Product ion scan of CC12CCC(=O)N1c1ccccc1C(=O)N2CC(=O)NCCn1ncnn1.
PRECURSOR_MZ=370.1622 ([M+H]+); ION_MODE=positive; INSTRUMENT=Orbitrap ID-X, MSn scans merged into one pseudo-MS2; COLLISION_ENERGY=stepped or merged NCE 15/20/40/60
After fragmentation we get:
ABUNDANT (above 30% of base peak): 144.0808 [C10H10N+] / 172.0758 [C11H10NO+] / 200.0707 [C12H10NO2+] / 257.0922 [C14H13N2O3+] | LESS ABUNDANT (5-30%): 116.0494 [C8H6N+] / 144.0444 [C9H6NO+] / 182.0602 [C12H8NO+] / 229.0974 [C13H13N2O2+]
